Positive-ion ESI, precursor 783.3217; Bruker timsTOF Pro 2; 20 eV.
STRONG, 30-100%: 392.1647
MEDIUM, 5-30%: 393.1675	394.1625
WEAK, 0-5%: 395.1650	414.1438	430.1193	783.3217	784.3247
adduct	[2M+H]+
formula	C19H25N3O4S
